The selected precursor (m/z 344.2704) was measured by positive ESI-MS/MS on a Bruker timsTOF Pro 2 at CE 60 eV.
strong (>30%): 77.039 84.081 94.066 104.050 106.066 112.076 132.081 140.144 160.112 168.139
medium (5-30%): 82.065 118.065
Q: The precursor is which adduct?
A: [M+H]+
Q: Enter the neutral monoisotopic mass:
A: 343.2624
Q: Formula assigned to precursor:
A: C21H34N3O+
Q: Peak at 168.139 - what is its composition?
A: C10H18NO+
Q: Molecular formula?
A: C21H33N3O
Q: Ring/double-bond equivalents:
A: 7
Q: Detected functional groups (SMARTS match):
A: amide, tertiary amine, aniline nitrogen, benzene ring, piperidine
Q: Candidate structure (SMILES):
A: CC(C)CN1CCC(C(=O)NC2CCN(c3ccccc3)CC2)CC1
